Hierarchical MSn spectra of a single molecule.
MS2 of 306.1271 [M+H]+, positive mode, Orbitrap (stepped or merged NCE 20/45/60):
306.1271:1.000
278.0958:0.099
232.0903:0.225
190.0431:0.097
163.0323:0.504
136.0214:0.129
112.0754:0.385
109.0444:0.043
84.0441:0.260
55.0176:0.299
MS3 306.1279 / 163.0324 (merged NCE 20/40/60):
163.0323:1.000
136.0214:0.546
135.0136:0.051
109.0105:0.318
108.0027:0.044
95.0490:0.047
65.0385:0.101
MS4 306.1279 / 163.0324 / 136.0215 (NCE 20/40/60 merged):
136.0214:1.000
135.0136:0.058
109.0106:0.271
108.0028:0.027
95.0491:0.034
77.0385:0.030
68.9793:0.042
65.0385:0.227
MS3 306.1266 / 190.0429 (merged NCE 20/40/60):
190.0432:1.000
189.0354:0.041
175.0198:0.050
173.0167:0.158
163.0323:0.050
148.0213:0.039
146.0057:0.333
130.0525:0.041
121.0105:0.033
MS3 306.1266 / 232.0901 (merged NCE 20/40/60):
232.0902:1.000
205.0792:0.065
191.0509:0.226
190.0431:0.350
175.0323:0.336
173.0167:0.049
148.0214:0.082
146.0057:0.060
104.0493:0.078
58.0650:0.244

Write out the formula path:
C15H20N3O2S+, minus C7H13NO2 gives C8H7N2S+, minus CHN gives C7H6NS+
C15H20N3O2S+, minus C6H12O2 gives C9H8N3S+
C15H20N3O2S+, minus C3H6O2 gives C12H14N3S+
{"formula": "C15H19N3O2S", "smiles": "COCCCNC(=O)C1CN(c2nc3ccccc3s2)C1"}
